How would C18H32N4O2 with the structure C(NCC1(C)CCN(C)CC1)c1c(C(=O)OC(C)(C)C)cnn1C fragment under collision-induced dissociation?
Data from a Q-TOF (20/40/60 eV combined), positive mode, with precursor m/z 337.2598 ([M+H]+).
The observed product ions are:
strong (>30%): 126.128 [C8H16N+] 281.198 [C14H25N4O2+]
medium (5-30%): 123.056 [C6H7N2O+] 139.051 [C6H7N2O2+] 232.145 [C13H18N3O+] 337.260 [C18H33N4O2+]
weak (<5%): 98.097 [C6H12N+] 109.040 [C5H5N2O+] 250.156 [C13H20N3O2+]
CCS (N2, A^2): 184.6
